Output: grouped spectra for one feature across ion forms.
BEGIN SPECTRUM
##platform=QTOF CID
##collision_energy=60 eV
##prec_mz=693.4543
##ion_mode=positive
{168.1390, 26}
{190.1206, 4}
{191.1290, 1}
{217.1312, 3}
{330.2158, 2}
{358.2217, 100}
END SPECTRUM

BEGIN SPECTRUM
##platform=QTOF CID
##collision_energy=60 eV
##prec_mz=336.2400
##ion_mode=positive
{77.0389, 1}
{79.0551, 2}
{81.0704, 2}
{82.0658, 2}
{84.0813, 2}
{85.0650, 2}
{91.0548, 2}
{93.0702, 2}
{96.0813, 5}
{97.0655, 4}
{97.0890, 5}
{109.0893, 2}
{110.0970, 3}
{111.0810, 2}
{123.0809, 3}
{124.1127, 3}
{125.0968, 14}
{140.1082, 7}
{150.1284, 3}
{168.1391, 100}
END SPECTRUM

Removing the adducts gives 335.2325 from 693.4543 as [2M+Na]+; 335.2327 from 336.2400 as [M+H]+.
Molecular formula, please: C17H29N5O2. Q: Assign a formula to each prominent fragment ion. from the [M+H]+ precursor, 168.1391 C10H18NO+, 140.1082 C8H14NO+, 125.0968 C8H13O+, 97.0890 C6H11N+, 96.0813 C6H10N+. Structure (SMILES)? C1CCC2(CCCN(Cc3nnnn3CC3CCOCC3)C2)OC1.
